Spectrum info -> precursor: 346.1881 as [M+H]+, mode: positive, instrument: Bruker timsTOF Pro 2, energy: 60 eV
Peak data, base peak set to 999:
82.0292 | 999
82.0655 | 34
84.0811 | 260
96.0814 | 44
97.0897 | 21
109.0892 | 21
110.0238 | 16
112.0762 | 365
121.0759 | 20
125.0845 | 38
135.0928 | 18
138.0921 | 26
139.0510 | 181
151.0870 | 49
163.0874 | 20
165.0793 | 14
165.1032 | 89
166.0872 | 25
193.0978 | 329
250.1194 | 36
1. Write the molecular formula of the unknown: C17H23N5O3
2. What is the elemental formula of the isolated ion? C17H24N5O3+
3. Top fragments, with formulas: 250.1194 C12H16N3O3+; 139.0510 C6H7N2O2+; 112.0762 C6H10NO+; 96.0814 C6H10N+; 84.0811 C5H10N+; 82.0655 C5H8N+; 82.0292 C4H4NO+
4. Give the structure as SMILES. Cc1cc(C)n(CC2CCCN2C(=O)Cn2ccc(=O)n(C)c2=O)n1
